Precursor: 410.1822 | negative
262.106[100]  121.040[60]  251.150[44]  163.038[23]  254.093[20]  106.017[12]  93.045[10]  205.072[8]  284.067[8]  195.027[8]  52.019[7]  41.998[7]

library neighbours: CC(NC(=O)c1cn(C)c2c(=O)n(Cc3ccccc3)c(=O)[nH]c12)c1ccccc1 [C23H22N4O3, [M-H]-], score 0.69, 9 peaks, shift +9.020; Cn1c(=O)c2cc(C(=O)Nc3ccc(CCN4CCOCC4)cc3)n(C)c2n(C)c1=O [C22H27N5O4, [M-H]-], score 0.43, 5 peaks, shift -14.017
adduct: [M-H]-
candidate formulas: C14H27F6N5S (+0.8 ppm), C21H33NO3S2 (-1.7 ppm), C13H26F5N5O4 (-2.5 ppm), C21H25N5O4 (-2.9 ppm); 47 CHNOPSFCl formulas within 5 ppm
formula: C21H25N5O4
fragments: 254.093 C14H12N3O2-, 163.038 C7H5N3O2-, 93.045 C5H5N2-
rdbe: 12
smiles: Cc1ccc(-n2c(=O)[nH]c3c(C(=O)NCCN4CCOCC4)cn(C)c3c2=O)cc1
instrument: Orbitrap ID-X
collision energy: NCE 60
